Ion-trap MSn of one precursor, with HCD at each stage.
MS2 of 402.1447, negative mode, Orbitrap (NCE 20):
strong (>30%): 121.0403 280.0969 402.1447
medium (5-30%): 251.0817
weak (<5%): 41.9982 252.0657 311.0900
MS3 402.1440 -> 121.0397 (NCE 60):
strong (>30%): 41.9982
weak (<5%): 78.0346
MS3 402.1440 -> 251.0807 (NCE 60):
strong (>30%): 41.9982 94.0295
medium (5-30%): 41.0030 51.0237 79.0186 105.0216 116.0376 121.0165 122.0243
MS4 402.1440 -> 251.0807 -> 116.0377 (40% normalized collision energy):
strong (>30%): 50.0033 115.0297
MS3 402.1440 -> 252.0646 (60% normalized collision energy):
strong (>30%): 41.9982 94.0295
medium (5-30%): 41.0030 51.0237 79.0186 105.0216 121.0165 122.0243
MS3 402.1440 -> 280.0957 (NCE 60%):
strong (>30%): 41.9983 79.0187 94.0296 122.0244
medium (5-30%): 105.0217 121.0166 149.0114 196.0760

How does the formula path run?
C23H20N3O4- -(C8H9NO2)-> C15H11N2O2- -(C8H7O2)-> C7H4N2-
C23H20N3O4- -(C8H10N2O)-> C15H10NO3-
C23H20N3O4- -(C6H6N2O)-> C17H14NO3-
Q: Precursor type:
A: [M-H]-
Q: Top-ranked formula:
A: C23H21N3O4
Q: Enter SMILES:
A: O=C(NC(Cc1ccccc1)C(=O)Nc1ccc2c(c1)OCCO2)c1cccnc1
